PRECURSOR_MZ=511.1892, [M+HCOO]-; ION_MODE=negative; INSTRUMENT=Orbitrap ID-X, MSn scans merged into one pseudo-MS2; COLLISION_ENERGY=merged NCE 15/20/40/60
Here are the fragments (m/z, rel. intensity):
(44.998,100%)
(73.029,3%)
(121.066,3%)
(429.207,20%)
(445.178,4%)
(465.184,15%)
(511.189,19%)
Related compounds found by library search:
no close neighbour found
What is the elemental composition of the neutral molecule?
C25H32ClFO5
For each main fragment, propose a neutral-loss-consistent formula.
465.184 C25H31ClFO5-; 445.178 C25H30ClO5-; 429.207 C25H30FO5-; 44.998 CHO2-
Which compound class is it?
Pregnane steroids
Compound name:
Clobetasol propionate
Assigned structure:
CCC(=O)OC1(C(=O)CCl)C(C)CC2C3CCC4=CC(=O)C=CC4(C)C3(F)C(O)CC21C
